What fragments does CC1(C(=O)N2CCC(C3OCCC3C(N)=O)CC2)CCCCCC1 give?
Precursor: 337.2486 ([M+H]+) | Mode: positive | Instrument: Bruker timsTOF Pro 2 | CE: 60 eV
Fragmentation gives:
large, > 30 %: m/z 182.1184 [C10H16NO2+], 152.1073 [C9H14NO+], 111.1176 [C8H15+], 107.0860 [C8H11+], 96.0810 [C6H10N+], 91.0551 [C7H7+], 69.0715 [C5H9+]
medium, 5–30 %: m/z 79.0549 [C6H7+]
Collision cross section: 183.5
